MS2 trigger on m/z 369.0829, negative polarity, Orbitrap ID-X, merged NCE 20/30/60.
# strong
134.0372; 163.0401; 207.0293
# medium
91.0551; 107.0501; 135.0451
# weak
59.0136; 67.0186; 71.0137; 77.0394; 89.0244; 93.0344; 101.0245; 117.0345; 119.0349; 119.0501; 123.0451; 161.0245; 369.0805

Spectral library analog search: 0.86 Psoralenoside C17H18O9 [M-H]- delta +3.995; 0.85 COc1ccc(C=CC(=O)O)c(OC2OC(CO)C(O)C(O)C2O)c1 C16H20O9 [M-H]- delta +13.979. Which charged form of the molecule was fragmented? [M-H]-. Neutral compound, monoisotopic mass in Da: 370.0900. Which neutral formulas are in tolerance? C11H20F5N2O2PS (-0.4 ppm), C16H18O10 (+0.5 ppm), C12H15ClN8O4 (-0.8 ppm), C15H21F3O3S2 (+4.7 ppm), C14H23FO6S2 (-5.0 ppm); 70 CHNOPSFCl formulas within 5 ppm. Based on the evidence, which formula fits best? C16H18O10. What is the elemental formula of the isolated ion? C16H17O10-. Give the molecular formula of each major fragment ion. 207.0293 C10H7O5-, 163.0401 C9H7O3-, 135.0451 C8H7O2-, 134.0372 C8H6O2-, 119.0501 C8H7O-, 117.0345 C8H5O-, 107.0501 C7H7O-, 59.0136 C2H3O2-. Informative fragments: 163.0401 = coumarate; 59.0136 = acetate or sugar cross-ring ion. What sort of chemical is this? Organooxygen compounds / Carbohydrates and carbohydrate conjugates. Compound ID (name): Thyrsifloside. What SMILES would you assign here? O=C(O)C=Cc1cc2c(cc1OC1OC(CO)C(O)C(O)C1O)OCO2.
